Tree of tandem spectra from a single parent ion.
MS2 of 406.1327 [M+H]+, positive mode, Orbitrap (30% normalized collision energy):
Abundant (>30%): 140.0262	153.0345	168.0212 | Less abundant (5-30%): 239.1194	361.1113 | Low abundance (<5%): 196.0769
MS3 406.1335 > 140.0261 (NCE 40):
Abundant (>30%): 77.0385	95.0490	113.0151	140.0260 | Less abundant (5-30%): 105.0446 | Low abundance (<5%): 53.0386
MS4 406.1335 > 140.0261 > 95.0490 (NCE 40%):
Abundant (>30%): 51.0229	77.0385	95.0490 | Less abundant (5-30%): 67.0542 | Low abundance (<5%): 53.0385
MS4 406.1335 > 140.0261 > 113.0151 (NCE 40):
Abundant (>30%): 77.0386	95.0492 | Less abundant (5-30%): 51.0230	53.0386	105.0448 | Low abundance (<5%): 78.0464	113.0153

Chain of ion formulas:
C20H22ClFN3O3+ -(C13H15FN2O3)-> C7H7ClN+ -(CHN)-> C6H6Cl+
Question: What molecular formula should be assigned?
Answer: C20H21ClFN3O3
Question: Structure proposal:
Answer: COc1ccc(F)cc1C(=O)N1CCN(C(C(N)=O)c2ccc(Cl)cc2)CC1
Question: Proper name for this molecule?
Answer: 2-(4-chlorophenyl)-2-[4-(5-fluoro-2-methoxybenzoyl)piperazin-1-yl]acetamide
